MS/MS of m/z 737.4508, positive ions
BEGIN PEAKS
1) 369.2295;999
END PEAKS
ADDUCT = [2M+H]+
FORMULA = C21H28N4O2
FRAGMENTS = 369.2295 C21H29N4O2+
INSTRUMENT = Bruker timsTOF Pro 2
COLLISION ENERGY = 20/40/60 eV combined
CCS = 289.9
